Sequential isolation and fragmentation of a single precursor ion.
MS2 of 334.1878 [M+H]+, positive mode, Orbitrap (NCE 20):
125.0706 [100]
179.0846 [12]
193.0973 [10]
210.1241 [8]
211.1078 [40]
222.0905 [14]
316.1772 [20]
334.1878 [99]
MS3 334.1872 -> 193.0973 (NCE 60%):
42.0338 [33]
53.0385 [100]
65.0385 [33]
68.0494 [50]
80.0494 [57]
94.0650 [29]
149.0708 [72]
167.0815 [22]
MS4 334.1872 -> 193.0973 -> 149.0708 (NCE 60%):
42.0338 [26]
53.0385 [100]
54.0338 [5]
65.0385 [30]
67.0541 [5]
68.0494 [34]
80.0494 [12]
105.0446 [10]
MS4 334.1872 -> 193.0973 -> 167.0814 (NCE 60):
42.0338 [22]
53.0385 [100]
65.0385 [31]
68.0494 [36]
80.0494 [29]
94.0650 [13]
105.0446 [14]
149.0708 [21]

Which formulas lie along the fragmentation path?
C16H24N5O3+ -(C6H11N3O)-> C10H13N2O2+ -(C2H4O)-> C8H9N2O+
C16H24N5O3+ -(C6H11N3O)-> C10H13N2O2+ -(C2H2)-> C8H11N2O2+
Formula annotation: C16H23N5O3
Proposed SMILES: C1(C)Cc2c(C(=O)NCCC3C(=O)NN=C3C)nn(C)c2C(C)O1
